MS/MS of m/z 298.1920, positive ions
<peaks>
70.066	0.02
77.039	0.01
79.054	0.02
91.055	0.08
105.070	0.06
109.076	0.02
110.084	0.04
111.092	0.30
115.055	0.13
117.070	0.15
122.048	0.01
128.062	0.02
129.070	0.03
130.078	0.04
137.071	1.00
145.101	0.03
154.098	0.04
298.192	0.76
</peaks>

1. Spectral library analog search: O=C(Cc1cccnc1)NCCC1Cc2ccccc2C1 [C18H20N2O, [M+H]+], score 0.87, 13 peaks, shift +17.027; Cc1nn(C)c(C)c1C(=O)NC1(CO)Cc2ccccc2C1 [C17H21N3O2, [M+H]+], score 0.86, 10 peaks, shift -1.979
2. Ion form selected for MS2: [M+H]+
3. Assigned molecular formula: C18H23N3O
4. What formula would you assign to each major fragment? 154.098 C7H12N3O+; 137.071 C7H9N2O+; 117.070 C9H9+; 115.055 C9H7+; 111.092 C6H11N2+; 110.084 C6H10N2+; 105.070 C8H9+; 91.055 C7H7+
5. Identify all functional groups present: amide; benzene ring; pyrazole
6. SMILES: Cc1ccccc1C1(CNC(=O)c2c(C)nn(C)c2C)CC1
7. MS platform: Bruker timsTOF Pro 2
8. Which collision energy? 20/40/60 eV combined
9. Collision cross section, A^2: 177.1
